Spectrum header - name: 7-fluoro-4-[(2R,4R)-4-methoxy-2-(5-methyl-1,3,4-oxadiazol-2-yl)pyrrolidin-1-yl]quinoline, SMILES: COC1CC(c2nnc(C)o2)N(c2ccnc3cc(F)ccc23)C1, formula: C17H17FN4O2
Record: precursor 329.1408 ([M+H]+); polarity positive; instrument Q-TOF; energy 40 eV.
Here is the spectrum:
Strong (over 30%): 213.083 [C13H10FN2+]; 219.093 [C12H12FN2O+]; 189.046; 187.067 [C11H8FN2+]; 175.067 [C10H8FN2+]; 245.109 [C14H14FN2O+]; 147.048 [C9H6FN+]. Medium (5 to 30%): 161.063; 329.142 [C17H18FN4O2+]; 204.070 [C11H9FN2O+]; 189.083 [C11H10FN2+]; 176.066; 174.061 [C10H7FN2+]; 201.082 [C12H10FN2+]; 186.067.
CCS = 174.9
